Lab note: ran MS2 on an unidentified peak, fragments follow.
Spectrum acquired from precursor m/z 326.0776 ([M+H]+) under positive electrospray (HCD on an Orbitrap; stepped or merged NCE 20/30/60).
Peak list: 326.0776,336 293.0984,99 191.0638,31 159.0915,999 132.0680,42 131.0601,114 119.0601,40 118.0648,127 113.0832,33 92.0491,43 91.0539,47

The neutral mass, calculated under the [M+H]+ assumption, is 326.0776 - 1.0073 = 325.0703 Da.
Q: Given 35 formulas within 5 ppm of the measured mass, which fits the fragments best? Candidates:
C17H15N3S2 -1.3 ppm, 98%
C11H14F3N3O3S -1.5 ppm, 100%
C14H16FN3OS2 -4.8 ppm, 100%
Result: C17H15N3S2 (-1.3 ppm, RDBE 12). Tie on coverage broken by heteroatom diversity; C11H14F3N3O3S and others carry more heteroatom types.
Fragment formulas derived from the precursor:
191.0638 C10H11N2S+, loss of C7H5NS
159.0915 C10H11N2+, loss of C7H5NS2
132.0680 C8H8N2+, loss of C9H8NS2
131.0601 C8H7N2+, loss of C9H9NS2
119.0601 C7H7N2+, loss of C10H9NS2
Substructure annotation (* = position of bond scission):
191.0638 *SCc1nc2ccccc2n1CC
159.0915 *Cc1nc2ccccc2n1CC
119.0601 *c1nc2ccccc2n1*
Final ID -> CCn1c(CSc2nc3ccccc3s2)nc2ccccc21 | C17H15N3S2
